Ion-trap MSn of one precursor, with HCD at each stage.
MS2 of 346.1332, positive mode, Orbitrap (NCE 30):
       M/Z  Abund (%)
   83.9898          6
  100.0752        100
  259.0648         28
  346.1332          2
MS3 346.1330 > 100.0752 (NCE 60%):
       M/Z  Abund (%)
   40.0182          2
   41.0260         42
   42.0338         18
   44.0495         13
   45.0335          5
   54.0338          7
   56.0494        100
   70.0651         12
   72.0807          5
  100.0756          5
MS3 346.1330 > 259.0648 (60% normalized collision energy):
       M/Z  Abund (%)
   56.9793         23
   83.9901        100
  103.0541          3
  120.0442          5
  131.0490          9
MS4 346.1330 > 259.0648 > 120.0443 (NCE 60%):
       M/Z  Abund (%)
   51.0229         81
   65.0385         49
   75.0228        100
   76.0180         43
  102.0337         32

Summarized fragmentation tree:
C16H20N5O2S+ -(C11H10N4OS)-> C5H10NO+
C16H20N5O2S+ -(C4H9NO)-> C12H11N4OS+
adduct	[M+H]+
formula	C16H19N5O2S
smiles	CCOc1ccccc1-c1nn2c(CN3CCOCC3)nnc2s1
